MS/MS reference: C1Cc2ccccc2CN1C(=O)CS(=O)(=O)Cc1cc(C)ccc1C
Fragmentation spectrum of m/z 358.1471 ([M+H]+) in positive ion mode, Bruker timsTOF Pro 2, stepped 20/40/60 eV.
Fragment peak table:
| mz | rel_int |
| ---: | ---: |
| 91.0555 | 10 |
| 103.0553 | 2 |
| 104.0631 | 2 |
| 117.0709 | 4 |
| 119.0865 | 100 |
| 134.0976 | 5 |
| 294.1865 | 5 |
Collision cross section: 177.4
